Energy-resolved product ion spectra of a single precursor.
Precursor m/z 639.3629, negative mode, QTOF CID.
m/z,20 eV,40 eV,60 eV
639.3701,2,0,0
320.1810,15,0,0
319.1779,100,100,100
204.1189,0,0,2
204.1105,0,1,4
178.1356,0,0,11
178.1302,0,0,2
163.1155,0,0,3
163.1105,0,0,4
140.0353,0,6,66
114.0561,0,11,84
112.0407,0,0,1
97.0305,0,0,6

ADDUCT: [2M-H]-
FORMULA: C16H24N4O3
SMILES: Cn1cc(NC(=O)NC2CC(C(=O)O)C2)c(C2CCCCC2)n1
